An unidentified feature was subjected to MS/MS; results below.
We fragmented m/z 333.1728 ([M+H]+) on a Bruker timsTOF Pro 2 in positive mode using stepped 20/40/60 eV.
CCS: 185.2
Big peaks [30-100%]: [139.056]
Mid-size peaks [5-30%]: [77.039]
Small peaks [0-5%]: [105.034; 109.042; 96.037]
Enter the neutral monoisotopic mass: 332.1649. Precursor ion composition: C17H22FN4O2+. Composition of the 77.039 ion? C6H5+. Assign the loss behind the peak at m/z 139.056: C9H14N4O. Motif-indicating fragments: 77.039 = phenyl. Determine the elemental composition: C17H21FN4O2. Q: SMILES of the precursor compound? COc1ccc(CN2CCN(C(=O)c3cnn(C)c3)CC2)cc1F.
